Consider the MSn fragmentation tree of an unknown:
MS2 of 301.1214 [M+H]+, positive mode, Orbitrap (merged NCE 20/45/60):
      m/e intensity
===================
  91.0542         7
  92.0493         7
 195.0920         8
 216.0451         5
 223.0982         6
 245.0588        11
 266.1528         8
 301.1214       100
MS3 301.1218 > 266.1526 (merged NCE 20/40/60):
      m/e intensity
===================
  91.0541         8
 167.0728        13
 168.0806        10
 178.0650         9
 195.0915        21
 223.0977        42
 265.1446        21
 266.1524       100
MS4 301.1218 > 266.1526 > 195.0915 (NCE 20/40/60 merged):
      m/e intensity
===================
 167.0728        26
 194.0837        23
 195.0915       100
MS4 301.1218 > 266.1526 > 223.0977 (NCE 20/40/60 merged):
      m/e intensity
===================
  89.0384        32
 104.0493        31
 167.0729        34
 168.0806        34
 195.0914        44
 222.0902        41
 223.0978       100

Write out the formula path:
C16H18ClN4+ -(Cl)-> C16H18N4+ -(C3H7)-> C13H11N4+
- What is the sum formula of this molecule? C16H17ClN4
- Best-matching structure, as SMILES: CCCCc1ccc(-n2nc3cc(N)c(Cl)cc3n2)cc1
